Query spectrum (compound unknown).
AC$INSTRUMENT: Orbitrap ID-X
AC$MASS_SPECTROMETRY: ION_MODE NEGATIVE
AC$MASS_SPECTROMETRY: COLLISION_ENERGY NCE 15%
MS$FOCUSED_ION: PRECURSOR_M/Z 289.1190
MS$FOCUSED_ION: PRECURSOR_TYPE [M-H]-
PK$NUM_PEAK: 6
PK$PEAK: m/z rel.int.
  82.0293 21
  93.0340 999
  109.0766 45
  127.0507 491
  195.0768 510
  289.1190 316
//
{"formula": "C15H18N2O4", "smiles": "O=C1CCC(NC(=O)CCCOc2ccccc2)C(=O)N1"}
